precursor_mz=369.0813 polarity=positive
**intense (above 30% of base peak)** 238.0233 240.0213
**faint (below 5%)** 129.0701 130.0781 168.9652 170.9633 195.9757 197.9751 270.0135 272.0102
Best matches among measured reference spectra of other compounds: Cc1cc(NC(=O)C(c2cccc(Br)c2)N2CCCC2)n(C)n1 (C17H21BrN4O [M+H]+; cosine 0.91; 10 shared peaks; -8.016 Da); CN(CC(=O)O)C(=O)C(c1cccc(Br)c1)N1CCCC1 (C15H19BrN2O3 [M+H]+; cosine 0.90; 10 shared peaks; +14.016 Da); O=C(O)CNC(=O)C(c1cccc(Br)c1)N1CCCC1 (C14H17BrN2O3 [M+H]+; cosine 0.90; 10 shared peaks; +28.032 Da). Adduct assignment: [M+H]+. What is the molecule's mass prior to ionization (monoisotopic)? 368.0736. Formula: C16H21BrN2O3. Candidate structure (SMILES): CC(C(=O)O)N(C)C(=O)C(c1cccc(Br)c1)N1CCCC1. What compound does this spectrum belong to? 2-[2-(3-bromophenyl)-N-methyl-2-(pyrrolidin-1-yl)acetamido]propanoic acid. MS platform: Bruker timsTOF Pro 2. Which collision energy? 40 eV. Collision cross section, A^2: 177.3.
